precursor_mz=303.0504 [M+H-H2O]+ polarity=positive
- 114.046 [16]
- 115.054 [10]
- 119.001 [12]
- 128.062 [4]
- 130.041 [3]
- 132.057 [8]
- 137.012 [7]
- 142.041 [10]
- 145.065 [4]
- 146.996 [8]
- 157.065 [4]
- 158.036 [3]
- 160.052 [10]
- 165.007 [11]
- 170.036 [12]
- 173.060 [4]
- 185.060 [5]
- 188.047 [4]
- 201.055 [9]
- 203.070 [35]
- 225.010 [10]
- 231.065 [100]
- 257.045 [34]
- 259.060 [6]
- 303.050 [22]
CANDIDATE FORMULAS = C13H12ClF3N2O2 (-0.8 ppm), C15H12O8 (+1.5 ppm), C10H13ClF4N2O3 (-4.4 ppm), C9H13N4O7P (+4.7 ppm); 44 CHNOPSFCl formulas within 5 ppm
FORMULA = C15H12O8
RDBE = 10
CLASS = Benzoic acids and derivatives
SMILES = COc1cc(O)c(C(=O)O)c(-c2c(C)cc(C(=O)O)oc2=O)c1
NAME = alternarian acid
MAIN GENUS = Alternaria
INSTRUMENT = Orbitrap ID-X, MSn scans merged into one pseudo-MS2
COLLISION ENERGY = merged NCE 20/30/40/60
